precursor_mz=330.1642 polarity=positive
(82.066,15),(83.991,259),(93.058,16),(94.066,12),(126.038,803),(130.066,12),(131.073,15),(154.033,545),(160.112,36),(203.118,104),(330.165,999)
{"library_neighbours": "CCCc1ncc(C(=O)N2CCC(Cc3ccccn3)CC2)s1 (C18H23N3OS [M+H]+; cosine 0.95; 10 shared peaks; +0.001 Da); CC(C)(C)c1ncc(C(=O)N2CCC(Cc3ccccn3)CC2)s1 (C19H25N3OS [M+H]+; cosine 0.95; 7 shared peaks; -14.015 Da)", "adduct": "[M+H]+", "candidate_formulas": "C18H23N3OS (+2.2 ppm), C13H23F4N3S (+6.2 ppm), C13H29FNO3PS (-6.2 ppm), C20H24ClNO (+6.9 ppm), C15H27N3OS2 (-8.0 ppm); 39 CHNOPSFCl formulas within 10 ppm", "formula": "C18H23N3OS", "precursor_ion": "C18H24N3OS+", "fragments": "203.118 C12H15N2O+; 160.112 C11H14N+; 154.033 C7H8NOS+; 126.038 C6H8NS+; 83.991 C3H2NS+", "smiles": "CC(C)c1ncc(C(=O)N2CCC(Cc3ccccn3)CC2)s1", "instrument": "Bruker timsTOF Pro 2", "collision_energy": "20/40/60 eV combined", "ccs": "181.3"}
